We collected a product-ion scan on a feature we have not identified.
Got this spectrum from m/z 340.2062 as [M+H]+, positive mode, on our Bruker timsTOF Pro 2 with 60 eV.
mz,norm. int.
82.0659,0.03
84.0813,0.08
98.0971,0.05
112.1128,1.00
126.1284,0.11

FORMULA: C17H29N3O2S
SMILES: O=S(=O)(CCC)Nc1ccc(NC2CCN(CC)CC2C)cc1
